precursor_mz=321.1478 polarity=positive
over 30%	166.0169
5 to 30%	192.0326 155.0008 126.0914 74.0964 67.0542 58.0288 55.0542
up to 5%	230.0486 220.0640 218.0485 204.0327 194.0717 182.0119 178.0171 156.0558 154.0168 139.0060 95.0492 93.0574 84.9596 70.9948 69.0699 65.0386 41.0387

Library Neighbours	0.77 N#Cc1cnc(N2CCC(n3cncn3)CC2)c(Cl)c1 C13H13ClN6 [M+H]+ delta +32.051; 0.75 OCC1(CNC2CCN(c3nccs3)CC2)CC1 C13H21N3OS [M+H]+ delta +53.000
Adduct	[M+H]+
Candidate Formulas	C16H21ClN4O (+0.4 ppm), C15H21N4O2P (+1.0 ppm), C16H29ClS2 (+1.9 ppm), C14H25FN2OS2 (+4.0 ppm); 21 CHNOPSFCl formulas within 5 ppm
Formula	C16H21ClN4O
Fragments	192.0326 C9H7ClN3+; 166.0169 C7H5ClN3+; 126.0914 C7H12NO+; 74.0964 C4H12N+; 69.0699 C5H9+; 67.0542 C5H7+; 58.0288 C2H4NO+; 55.0542 C4H7+
Smiles	C1CC(C(=O)N(C)C(C)C)CCN1c1ncc(C#N)cc1Cl
Instrument	Orbitrap ID-X
Collision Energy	60% (normalized)
